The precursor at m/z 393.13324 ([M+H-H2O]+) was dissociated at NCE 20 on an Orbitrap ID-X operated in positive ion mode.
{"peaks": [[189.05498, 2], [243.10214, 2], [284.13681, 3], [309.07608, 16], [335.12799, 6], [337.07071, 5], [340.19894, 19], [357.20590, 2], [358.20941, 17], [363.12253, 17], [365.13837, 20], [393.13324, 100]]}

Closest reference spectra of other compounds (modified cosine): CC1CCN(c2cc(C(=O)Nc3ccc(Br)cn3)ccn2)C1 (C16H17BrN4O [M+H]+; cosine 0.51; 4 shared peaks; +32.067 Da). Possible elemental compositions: C23H22O7 (-0.1 ppm), C14H30ClF2N2O3PS (-1.5 ppm), C10H27ClN6O7S (+3.6 ppm); 95 CHNOPSFCl formulas within 5 ppm. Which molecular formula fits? C23H22O7. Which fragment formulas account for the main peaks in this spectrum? 365.13837 C22H21O5+; 363.12253 C22H19O5+; 337.07071 C19H13O6+; 335.12799 C21H19O4+; 309.07608 C18H13O5+. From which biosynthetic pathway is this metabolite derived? Shikimates and Phenylpropanoids / Isoflavonoids. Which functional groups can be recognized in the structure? ketone, alcohol, methoxy, benzene ring, prenyl. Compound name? Usararotenoid C. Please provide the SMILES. COc1ccc2c(c1CC=C(C)C)OC1COc3cc4c(cc3C1(O)C2=O)OCO4. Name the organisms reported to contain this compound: Millettia usaramensis.
